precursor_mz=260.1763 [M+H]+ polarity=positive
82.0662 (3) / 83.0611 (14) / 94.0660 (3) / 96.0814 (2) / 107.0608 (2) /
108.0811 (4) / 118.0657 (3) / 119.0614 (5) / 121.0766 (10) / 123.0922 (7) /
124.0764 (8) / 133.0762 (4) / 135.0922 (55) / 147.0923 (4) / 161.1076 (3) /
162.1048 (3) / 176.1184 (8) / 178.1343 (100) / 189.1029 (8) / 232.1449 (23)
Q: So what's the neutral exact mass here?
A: 259.1685
Q: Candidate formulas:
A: C15H21N3O (+2.2 ppm), C12H22FN3O2 (-2.2 ppm), C13H26NO2P (-4.2 ppm), C14H26ClNO (-4.9 ppm), C10H21F4N3 (+7.2 ppm); 6 CHNOPSFCl formulas within 10 ppm
Q: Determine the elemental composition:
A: C15H21N3O
Q: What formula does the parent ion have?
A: C15H22N3O+
Q: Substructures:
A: amide, pyridine, piperazine
Q: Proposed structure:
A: Cc1ccncc1N1CCN(C(=O)C2CCC2)CC1
Q: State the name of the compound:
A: 1-cyclobutanecarbonyl-4-(4-methylpyridin-3-yl)piperazine
Q: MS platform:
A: Bruker timsTOF Pro 2
Q: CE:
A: 40 eV
Q: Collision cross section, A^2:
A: 166.2
